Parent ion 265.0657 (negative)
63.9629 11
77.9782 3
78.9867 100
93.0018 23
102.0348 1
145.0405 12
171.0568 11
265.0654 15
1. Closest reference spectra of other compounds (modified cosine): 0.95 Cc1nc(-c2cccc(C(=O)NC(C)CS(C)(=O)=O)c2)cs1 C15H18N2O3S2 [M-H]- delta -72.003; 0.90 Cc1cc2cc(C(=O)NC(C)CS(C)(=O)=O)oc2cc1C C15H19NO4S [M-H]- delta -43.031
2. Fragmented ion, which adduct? [M-H]-
3. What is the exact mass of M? 266.0725
4. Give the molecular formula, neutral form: C12H14N2O3S
5. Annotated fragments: 171.0568 C10H7N2O-; 145.0405 C8H5N2O-; 93.0018 C2H5O2S-; 78.9867 CH3O2S-; 63.9629 O2S-
6. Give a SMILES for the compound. CC(CS(C)(=O)=O)NC(=O)c1ccc(C#N)cc1
7. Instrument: Bruker timsTOF Pro 2
8. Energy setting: 20 eV
9. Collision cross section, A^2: 159.2
